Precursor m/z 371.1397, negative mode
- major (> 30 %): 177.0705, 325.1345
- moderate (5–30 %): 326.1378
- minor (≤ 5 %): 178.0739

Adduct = [M+HCOO]-
Neutral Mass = 326.1413
Candidate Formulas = C12H16F2N8O (-0.1 ppm), C14H22N4O3S (+0.7 ppm), C9H23ClN8OS (+3.3 ppm), C20H23O2P (-6.3 ppm); 42 CHNOPSFCl formulas within 10 ppm
Formula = C14H22N4O3S
Fragments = 325.1345 C14H21N4O3S-, 177.0705 C6H13N2O2S-
Smiles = CC(NC(=O)N1CCCN(S(C)(=O)=O)CC1)c1cccnc1
Instrument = Bruker timsTOF Pro 2
Collision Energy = 20 eV
Ccs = 182.2
